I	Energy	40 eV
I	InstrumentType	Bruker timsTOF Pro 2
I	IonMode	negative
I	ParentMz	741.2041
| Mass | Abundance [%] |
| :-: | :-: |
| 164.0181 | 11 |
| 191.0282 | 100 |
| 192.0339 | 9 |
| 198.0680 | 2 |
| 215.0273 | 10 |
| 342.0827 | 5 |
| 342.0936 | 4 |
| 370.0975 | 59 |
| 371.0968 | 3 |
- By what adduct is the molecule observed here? [2M-H]-
- Neutral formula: C17H17N5O3S
- Proposed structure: CC1(Cn2cc(C(=O)Nc3nc(-c4cccc(O)c4)cs3)nn2)COC1
- Compound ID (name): N-[4-(3-hydroxyphenyl)-1,3-thiazol-2-yl]-1-[(3-methyloxetan-3-yl)methyl]-1H-1,2,3-triazole-4-carboxamide
